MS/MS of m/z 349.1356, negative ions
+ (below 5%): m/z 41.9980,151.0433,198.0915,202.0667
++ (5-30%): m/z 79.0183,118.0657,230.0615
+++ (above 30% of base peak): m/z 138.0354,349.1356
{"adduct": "[M-H]-", "candidate_formulas": "C14H27N2O4PS (-0.1 ppm), C21H19FN2O2 (-0.5 ppm), C8H18F4N8O3 (-2.6 ppm); 34 CHNOPSFCl formulas within 5 ppm", "formula": "C21H19FN2O2", "fragments": "198.0915 C13H12NO-; 118.0657 C8H8N-; 79.0183 C5H3O-; 41.9980 CNO-", "diagnostic_ions": "41.9980 = cyanate", "smiles": "N(CC(c1ccco1)N1CCc2ccccc21)C(=O)c1cccc(F)c1", "instrument": "Orbitrap ID-X", "collision_energy": "20% (normalized)"}
